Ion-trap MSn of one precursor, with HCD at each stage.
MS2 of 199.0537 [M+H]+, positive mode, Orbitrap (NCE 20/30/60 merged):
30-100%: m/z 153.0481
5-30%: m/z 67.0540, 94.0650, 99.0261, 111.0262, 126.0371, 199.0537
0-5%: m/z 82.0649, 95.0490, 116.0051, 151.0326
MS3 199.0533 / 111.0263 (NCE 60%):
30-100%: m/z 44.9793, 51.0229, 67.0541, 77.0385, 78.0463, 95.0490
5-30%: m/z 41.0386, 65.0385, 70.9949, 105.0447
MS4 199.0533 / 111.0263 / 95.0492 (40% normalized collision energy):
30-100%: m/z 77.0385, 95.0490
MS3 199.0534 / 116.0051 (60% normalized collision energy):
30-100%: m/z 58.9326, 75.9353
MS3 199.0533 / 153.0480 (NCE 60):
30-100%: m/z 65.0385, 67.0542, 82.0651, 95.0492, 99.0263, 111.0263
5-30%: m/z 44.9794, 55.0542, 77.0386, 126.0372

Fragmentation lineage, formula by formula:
C8H11N2O2S+, minus CH2O2 gives C7H9N2S+
1. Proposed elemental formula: C8H10N2O2S
2. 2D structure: Nc1nc2c(s1)CCCC2C(=O)O
